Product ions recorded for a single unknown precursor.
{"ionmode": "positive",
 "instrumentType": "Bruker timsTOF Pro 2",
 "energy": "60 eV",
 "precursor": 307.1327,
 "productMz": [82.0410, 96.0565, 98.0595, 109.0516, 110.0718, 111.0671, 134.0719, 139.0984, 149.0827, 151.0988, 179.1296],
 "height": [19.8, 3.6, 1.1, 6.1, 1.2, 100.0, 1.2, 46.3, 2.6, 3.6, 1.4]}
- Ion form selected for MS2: [M+H]+
- Deduce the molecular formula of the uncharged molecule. C15H19ClN4O
- Output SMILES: CCn1c(C)nnc1N1CCC(Oc2ccccc2Cl)C1
